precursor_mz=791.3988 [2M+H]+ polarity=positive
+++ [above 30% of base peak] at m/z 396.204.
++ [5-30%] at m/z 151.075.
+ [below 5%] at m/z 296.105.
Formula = C21H25N5O3
Fragments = 396.204 C21H26N5O3+; 151.075 C9H11O2+
Smiles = COc1ccc(Cn2ncc3cc(C(=O)N4CCCNCC4)cnc32)c(OC)c1
Name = 1-{1-[(2,4-dimethoxyphenyl)methyl]-1H-pyrazolo[3,4-b]pyridine-5-carbonyl}-1,4-diazepane
Instrument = Bruker timsTOF Pro 2
Collision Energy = 40 eV
Ccs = 276.1
